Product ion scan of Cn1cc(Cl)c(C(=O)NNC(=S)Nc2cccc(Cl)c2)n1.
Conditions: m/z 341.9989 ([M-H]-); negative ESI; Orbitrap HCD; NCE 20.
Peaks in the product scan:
151.006=186, 155.012=85, 173.023=406, 214.979=33, 308.010=1000, 341.998=66 = C12H10Cl2N5OS-
